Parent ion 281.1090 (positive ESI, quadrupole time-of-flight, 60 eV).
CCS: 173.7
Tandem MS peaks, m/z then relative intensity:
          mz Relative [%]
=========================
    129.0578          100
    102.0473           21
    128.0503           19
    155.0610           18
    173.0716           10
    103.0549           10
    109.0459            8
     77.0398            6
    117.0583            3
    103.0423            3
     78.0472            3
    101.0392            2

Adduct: [M+H]+
Formula: C17H13FN2O
Fragments: 173.0716 C10H9N2O+; 129.0578 C9H7N+; 109.0459 C7H6F+
Smiles: O=C(NCc1ccc(F)cc1)c1ccc2ncccc2c1
